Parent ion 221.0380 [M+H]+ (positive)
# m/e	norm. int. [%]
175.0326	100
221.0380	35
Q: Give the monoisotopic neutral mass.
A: 220.0306
Q: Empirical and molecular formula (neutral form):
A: C10H8N2O2S
Q: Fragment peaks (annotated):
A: 175.0326 C9H7N2S+
Q: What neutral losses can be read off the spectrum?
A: CH2O2 (formic acid (or H2O + CO)) to 175.0326
Q: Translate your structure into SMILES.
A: c1(-c2ccccn2)nc(CC(=O)O)cs1
Q: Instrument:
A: Orbitrap ID-X
Q: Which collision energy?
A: 20% (normalized)
